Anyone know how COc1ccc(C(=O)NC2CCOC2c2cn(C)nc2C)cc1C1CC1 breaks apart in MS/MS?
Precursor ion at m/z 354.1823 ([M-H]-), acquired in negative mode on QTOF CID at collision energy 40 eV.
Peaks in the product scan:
95.0620 [136] C5H7N2-, 132.0591 [852], 146.0740 [194] C8H8N3-, 147.0841 [59], 160.0526 [1000] C8H6N3O-, 160.0893 [82] C9H10N3-, 190.0868 [101] C11H12NO2-, 354.1820 [110] C20H24N3O3-
